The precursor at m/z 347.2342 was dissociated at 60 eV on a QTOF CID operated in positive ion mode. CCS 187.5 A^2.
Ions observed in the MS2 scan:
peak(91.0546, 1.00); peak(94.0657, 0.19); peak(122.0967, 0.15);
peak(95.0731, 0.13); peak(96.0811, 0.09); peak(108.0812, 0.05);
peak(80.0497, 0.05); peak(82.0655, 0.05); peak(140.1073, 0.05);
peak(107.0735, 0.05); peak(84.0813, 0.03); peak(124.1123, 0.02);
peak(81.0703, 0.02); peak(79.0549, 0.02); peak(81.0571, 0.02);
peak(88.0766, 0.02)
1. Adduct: [M+H]+
2. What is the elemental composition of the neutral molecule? C20H30N2O3
3. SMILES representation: COC(=O)C(C)N1CCC2(CC1)CN(Cc1ccccc1)CC(C)O2
